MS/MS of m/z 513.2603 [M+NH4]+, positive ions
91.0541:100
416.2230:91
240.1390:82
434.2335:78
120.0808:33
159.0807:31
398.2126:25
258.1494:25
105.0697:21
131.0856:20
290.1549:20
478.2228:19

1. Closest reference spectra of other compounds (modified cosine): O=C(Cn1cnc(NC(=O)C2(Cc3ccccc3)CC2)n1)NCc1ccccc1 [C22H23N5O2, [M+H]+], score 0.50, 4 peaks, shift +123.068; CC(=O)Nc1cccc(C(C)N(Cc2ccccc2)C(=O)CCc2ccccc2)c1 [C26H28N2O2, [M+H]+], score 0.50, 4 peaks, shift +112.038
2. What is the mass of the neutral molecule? 495.2257
3. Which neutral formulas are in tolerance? C20H41Cl2F2N3O2S (0.0 ppm), C25H34FNO8 (-0.7 ppm), C28H33NO7 (+1.6 ppm), C16H36F3N7O3S2 (-1.7 ppm), C21H36ClF2N5O2S (+3.7 ppm); 106 CHNOPSFCl formulas within 5 ppm
4. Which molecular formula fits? C28H33NO7
5. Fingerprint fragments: 91.0541 = benzyl/tropylium
6. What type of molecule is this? Alkaloids and derivatives / Cytochalasans
7. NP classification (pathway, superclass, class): Alkaloids > Pseudoalkaloids > Cytochalasan alkaloids
8. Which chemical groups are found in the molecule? lactam, ketone, alcohol, benzene ring, epoxide
9. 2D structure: CC1CC=CC2C3OC3(C)C(C)C3C(Cc4ccccc4)NC(=O)C23OC(=O)OC=CC(C)(O)C1=O
10. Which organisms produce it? Mariannaea elegans, Aspergillus flavipes, Aspergillus clavatus, Rosellinia necatrix and others
11. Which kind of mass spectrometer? Orbitrap ID-X
12. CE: NCE 15/20/60 merged
